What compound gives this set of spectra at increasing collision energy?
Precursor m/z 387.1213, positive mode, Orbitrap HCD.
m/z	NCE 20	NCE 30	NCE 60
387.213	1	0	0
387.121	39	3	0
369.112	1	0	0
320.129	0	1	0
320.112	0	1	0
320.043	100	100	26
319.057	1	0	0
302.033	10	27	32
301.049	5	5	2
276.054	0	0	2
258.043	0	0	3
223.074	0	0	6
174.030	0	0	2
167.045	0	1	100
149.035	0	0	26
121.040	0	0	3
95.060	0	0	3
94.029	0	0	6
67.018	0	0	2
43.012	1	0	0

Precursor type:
[M+H]+
Which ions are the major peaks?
302.033 C14H9ClN3O3+, 149.035 C7H5N2O2+
Which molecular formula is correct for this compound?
C19H19ClN4O3
Structure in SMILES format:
C(=O)(NC1CCCC1)c1cn(C)c2c(=O)n(-c3ccc(Cl)cc3)c(=O)[nH]c12
